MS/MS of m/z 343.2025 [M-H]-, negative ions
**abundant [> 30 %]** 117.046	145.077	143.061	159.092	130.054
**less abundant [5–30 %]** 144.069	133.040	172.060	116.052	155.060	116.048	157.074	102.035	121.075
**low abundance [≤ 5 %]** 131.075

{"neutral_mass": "344.2100", "formula": "C20H28N2O3", "groups": "amide; aniline nitrogen; benzene ring; morpholine", "smiles": "CC1CN(c2ccccc2NC(=O)C2CC23CCOCC3)CC(C)O1", "instrument": "Bruker timsTOF Pro 2", "collision_energy": "60 eV", "ccs": "187.3"}
